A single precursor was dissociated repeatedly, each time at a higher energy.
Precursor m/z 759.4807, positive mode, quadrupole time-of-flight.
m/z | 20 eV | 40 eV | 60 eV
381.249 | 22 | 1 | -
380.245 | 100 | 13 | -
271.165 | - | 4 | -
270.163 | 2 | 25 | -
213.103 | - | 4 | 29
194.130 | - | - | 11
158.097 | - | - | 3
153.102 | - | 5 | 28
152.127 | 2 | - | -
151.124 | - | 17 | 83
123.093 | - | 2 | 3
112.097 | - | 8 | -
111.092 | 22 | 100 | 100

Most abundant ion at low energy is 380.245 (C22H30N5O+); at high energy it is 111.092 (C6H11N2+).
- Adduct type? [2M+H]+
- Top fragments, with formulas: 380.245 C22H30N5O+, 213.103 C13H13N2O+, 194.130 C10H16N3O+, 153.102 C8H13N2O+, 151.124 C9H15N2+, 111.092 C6H11N2+
- Predicted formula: C22H29N5O
- Propose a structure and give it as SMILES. CCC(NC(=O)N1CCCn2c(cc3ccccc32)C1)c1c(C)nn(C)c1C
